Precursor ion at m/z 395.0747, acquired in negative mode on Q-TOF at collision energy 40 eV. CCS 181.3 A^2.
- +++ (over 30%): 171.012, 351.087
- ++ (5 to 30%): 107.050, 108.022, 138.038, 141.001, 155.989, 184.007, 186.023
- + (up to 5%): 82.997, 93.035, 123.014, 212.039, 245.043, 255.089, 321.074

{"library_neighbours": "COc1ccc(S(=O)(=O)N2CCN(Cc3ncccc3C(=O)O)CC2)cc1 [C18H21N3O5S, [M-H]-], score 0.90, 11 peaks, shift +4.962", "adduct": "[M-H]-", "formula": "C17H20N2O5S2", "precursor_ion": "C17H19N2O5S2-", "fragments": "351.087 C16H19N2O3S2-, 184.007 C7H6NO3S-, 171.012 C7H7O3S-, 155.989 C6H4O3S-, 138.038 C7H8NS-", "neutral_losses": "CO2 (carbon dioxide) to 351.087", "smiles": "C1CN(S(=O)(=O)c2ccc(OC)cc2)CCN1Cc1ccsc1C(=O)O"}
